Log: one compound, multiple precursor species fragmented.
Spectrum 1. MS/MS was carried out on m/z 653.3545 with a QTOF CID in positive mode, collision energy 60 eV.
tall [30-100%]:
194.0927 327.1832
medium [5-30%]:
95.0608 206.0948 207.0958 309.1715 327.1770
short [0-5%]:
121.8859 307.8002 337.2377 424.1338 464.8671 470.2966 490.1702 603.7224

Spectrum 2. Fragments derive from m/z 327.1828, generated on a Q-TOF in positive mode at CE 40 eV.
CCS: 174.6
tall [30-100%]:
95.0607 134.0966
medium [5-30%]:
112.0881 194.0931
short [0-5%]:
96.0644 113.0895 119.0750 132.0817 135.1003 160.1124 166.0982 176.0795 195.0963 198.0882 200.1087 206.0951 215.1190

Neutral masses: 326.1736 from 653.3545 as [2M+H]+; 326.1755 from 327.1828 as [M+H]+.
{"formula": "C18H22N4O2", "fragments": "from the [M+H]+ precursor, 194.0931 C9H12N3O2+, 134.0966 C9H12N+, 112.0881 C5H10N3+, 95.0607 C5H7N2+", "smiles": "CCc1ccc(N2CC(C(=O)NCCc3ncc[nH]3)CC2=O)cc1"}
